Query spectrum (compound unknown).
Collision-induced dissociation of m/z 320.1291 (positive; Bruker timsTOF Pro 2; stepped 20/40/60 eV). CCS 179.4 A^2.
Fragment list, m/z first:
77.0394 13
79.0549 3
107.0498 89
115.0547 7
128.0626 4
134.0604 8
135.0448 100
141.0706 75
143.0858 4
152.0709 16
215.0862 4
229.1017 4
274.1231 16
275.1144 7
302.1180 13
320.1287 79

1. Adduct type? [M+H]+
2. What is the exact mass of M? 319.1208
3. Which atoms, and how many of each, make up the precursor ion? C20H18NO3+
4. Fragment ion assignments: 274.1231 C19H16NO+, 152.0709 C8H10NO2+, 141.0706 C11H9+, 135.0448 C8H7O2+, 107.0498 C7H7O+
5. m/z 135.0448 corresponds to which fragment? C8H7O2+
6. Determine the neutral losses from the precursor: CH2O2 (formic acid (or H2O + CO)) to 274.1231
7. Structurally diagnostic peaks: 77.0394 = phenyl
8. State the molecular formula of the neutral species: C20H17NO3
9. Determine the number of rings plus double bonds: 13
10. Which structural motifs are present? carboxylic acid; amide; benzene ring
11. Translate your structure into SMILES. c1cc(CC(=O)NCc2ccc(C(=O)O)cc2)c2ccccc2c1
